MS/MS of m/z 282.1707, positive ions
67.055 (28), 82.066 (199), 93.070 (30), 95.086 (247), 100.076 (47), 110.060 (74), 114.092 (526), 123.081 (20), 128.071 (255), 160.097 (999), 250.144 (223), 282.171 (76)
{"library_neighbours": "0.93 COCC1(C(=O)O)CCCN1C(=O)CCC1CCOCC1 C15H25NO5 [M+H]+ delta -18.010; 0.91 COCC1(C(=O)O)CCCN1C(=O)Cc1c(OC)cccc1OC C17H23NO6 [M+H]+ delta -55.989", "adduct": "[M+H]+", "neutral_mass": "281.1627", "formula": "C15H23NO4", "smiles": "COCC1(C(=O)O)CCCN1C(=O)CC1=CCCCC1", "instrument": "Bruker timsTOF Pro 2", "collision_energy": "20/40/60 eV combined", "ccs": "164.3"}
